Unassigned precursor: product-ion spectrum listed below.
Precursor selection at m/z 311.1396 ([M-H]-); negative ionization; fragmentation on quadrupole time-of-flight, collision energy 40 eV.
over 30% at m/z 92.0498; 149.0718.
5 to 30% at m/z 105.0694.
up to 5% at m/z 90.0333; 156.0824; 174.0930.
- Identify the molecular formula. C18H20N2O3
- Structure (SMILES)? Cc1ccc(C)c(CN(C)C(=O)c2ccc(C(=O)O)c(C)n2)c1
- Give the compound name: 6-{[(2,5-dimethylphenyl)methyl](methyl)carbamoyl}-2-methylpyridine-3-carboxylic acid
